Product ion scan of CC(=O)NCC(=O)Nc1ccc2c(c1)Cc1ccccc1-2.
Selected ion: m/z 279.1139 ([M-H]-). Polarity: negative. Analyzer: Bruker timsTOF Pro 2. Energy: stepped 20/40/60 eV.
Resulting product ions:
mass=98.025 | int=6 | label=C4H4NO2-; mass=179.074 | int=14 | label=C13H9N-; mass=180.082 | int=100 | label=C13H10N-; mass=237.104 | int=80 | label=C15H13N2O-; mass=279.114 | int=21 | label=C17H15N2O2-
